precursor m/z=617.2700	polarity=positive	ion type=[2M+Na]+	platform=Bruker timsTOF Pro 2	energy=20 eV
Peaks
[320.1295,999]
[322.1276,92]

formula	C15H23NO3S
